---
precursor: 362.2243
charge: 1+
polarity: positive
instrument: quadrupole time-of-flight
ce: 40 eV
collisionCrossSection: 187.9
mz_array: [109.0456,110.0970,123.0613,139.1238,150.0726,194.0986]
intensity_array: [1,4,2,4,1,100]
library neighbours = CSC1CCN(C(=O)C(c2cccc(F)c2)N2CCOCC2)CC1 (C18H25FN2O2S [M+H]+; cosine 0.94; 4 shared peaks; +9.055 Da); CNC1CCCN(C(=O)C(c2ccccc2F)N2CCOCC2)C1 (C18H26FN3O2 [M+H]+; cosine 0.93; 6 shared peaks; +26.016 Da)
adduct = [M+H]+
neutral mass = 361.2166
formula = C20H28FN3O2
precursor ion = C20H29FN3O2+
fragments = 194.0986 C11H13FNO+, 139.1238 C8H15N2+, 110.0970 C7H12N+
smiles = CN1CCCC12CCN(C(=O)C(c1cccc(F)c1)N1CCOCC1)C2
